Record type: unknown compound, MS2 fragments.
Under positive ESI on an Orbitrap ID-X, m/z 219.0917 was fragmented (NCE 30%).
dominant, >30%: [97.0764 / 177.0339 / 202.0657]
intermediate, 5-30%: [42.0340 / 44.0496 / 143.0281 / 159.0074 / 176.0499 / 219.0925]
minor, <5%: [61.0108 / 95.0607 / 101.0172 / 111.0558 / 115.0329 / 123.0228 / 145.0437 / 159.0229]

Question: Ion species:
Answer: [M+H]+
Question: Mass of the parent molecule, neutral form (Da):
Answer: 218.0837
Question: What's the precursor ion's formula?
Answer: C7H15N4O2S+
Question: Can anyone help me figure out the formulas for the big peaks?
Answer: 202.0657 C7H12N3O2S+, 176.0499 C5H10N3O2S+, 97.0764 C5H9N2+
Question: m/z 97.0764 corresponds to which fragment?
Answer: C5H9N2+
Question: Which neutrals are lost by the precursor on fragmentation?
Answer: H3N (ammonia) to 202.0657
Question: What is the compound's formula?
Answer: C7H14N4O2S
Question: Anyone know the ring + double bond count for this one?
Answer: 3
Question: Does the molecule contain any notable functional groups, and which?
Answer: primary amine; sulfonamide; imidazole
Question: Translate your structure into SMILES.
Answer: Cc1nc(S(=O)(=O)NCCN)cn1C
